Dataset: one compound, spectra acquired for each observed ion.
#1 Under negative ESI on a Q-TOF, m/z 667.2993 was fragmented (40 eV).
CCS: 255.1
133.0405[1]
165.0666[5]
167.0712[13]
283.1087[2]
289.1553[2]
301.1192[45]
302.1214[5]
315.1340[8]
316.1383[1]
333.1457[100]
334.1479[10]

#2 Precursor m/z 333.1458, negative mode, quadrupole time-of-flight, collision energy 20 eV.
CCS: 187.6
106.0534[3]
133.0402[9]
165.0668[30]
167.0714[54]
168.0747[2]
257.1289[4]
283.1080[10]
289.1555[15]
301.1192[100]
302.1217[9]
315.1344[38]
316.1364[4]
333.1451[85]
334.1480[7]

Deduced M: 334.1533 from 667.2993 as [2M-H]-; 334.1531 from 333.1458 as [M-H]-.
Formula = C17H22N2O5
Fragments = from the [2M-H]- precursor, 333.1457 C17H21N2O5-; 315.1340 C17H19N2O4-; 301.1192 C16H17N2O4-; 167.0712 C9H11O3-; 165.0666 C8H9N2O2-
Smiles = O(C)C(=O)Nc1ccc(NC(=O)CC2(C(=O)O)CCCCC2)cc1
